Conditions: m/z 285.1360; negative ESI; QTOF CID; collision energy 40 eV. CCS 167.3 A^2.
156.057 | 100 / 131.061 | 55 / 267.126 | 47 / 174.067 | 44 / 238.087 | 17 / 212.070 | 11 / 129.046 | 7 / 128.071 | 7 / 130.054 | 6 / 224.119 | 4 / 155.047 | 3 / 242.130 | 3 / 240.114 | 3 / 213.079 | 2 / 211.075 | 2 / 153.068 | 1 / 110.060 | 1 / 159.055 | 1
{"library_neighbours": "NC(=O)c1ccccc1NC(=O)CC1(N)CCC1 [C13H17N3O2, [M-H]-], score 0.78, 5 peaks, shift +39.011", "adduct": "[M-H]-", "candidate_formulas": "C15H18N4O2 (+1.1 ppm), C9H23ClN4O4 (+8.7 ppm), C8H23N4O5P (+9.3 ppm); 24 CHNOPSFCl formulas within 10 ppm", "formula": "C15H18N4O2", "fragments": "267.126 C15H15N4O-, 242.130 C14H16N3O-, 224.119 C14H14N3-, 174.067 C9H8N3O-, 156.057 C9H6N3-, 131.061 C8H7N2-, 130.054 C8H6N2-, 129.046 C8H5N2-", "neutral_losses": "H2O (water) to 267.126; CHNO (isocyanic acid) to 242.130", "smiles": "Cc1cc(C(=O)N2CCCCC2C(N)=O)c2n[nH]cc2c1"}
